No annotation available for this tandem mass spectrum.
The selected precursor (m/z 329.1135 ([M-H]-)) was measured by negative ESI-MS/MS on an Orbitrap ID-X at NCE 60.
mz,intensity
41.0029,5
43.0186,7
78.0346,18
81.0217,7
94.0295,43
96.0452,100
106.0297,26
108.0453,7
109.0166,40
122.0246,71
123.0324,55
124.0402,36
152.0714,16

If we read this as [M-H]-, the neutral should be 329.1135 + 1.0073 = 330.1208 Da.
With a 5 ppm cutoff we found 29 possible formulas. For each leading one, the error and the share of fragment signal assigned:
C12H19ClN6O3 +0.2 ppm, 100%
C11H19N6O4P +0.7 ppm, 100%
C17H18N2O5 -2.4 ppm, 100%
Result: C17H18N2O5 (-2.4 ppm, RDBE 10). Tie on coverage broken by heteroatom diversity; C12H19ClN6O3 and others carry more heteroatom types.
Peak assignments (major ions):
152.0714 C8H10NO2-, loss of C9H7NO3
124.0402 C6H6NO2-, loss of C11H11NO3
123.0324 C6H5NO2-, loss of C11H12NO3
122.0246 C6H4NO2-, loss of C11H13NO3
106.0297 C6H4NO-, loss of C11H13NO4
96.0452 C5H6NO-, loss of C12H11NO4
94.0295 C5H4NO-, loss of C12H13NO4
78.0346 C5H4N-, loss of C12H13NO5
43.0186 C2H3O-, loss of C15H14N2O4
Fragment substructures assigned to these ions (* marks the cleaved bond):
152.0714 *c1cc(=O)c(OCC)cn1C
124.0402 *Oc1cn(C)c(*)cc1=O
123.0324 *Oc1cn(C)c(*)cc1=O
122.0246 *Oc1cn(C)c(*)cc1=O
Record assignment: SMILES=CCOc1cn(C)c(C(=O)NCc2ccc3c(c2)OCO3)cc1=O; formula=C17H18N2O5
